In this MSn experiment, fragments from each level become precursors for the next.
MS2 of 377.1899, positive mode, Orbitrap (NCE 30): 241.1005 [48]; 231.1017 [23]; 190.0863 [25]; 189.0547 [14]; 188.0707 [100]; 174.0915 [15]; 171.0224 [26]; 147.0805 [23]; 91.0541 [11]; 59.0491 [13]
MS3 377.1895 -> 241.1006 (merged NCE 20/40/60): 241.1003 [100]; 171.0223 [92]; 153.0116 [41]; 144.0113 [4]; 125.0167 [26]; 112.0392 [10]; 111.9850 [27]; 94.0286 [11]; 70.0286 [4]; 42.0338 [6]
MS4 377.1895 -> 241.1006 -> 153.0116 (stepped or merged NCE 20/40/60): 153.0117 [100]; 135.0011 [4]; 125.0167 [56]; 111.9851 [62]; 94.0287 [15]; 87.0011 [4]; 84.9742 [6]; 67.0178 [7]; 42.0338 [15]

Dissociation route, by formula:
C20H29N2O3S+ -(C9H12O)-> C11H17N2O2S+ -(C5H12O)-> C6H5N2OS+
{"adduct": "[M+H]+", "formula": "C20H28N2O3S", "smiles": "CCCCCOC(=O)C1=C(C)NC(=S)NC1c1ccccc1OCCC", "name": "pentyl 6-methyl-4-[2-(propyloxy)phenyl]-2-thioxo-1,2,3,4-tetrahydropyrimidine-5-carboxylate"}
